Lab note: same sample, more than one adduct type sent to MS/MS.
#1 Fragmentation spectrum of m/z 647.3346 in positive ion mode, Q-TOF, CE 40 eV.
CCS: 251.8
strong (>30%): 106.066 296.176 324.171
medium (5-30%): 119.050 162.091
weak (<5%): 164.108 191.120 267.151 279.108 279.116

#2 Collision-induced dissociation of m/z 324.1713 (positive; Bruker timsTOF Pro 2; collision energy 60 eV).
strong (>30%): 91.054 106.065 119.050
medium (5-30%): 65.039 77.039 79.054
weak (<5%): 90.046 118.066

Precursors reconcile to 323.1637 from 647.3346 as [2M+H]+; 323.1640 from 324.1713 as [M+H]+.
FORMULA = C19H21N3O2
FRAGMENTS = from the [M+H]+ precursor, 119.050 C8H7O+; 106.065 C7H8N+; 91.054 C7H7+; 79.054 C6H7+; 77.039 C6H5+
SMILES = CN(C)C(=O)c1cccc(CN2CC(=O)Nc3ccccc3C2)c1
